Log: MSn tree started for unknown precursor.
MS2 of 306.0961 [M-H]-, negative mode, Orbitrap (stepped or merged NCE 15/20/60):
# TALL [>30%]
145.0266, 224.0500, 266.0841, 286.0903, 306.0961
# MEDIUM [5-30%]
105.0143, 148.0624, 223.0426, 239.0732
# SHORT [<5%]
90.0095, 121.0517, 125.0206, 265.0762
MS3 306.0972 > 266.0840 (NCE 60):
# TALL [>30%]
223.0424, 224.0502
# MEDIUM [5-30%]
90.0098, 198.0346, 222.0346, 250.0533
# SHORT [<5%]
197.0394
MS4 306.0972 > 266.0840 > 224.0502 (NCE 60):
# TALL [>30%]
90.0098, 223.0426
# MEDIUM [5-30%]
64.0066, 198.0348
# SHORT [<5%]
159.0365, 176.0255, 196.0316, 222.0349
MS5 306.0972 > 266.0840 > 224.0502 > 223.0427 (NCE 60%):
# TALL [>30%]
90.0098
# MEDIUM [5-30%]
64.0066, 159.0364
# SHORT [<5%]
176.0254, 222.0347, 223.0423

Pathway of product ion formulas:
C14H11F3N5- -(F2H2)-> C14H9FN5- -(C2H4N)-> C12H5FN4- -(H)-> C12H4FN4-
Question: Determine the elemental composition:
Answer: C14H12F3N5
Question: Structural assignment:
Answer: Cn1ncc2c(NCCc3ccc(F)c(F)c3F)ncnc21
Question: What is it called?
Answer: 1-methyl-N-[2-(2,3,4-trifluorophenyl)ethyl]-1H-pyrazolo[3,4-d]pyrimidin-4-amine
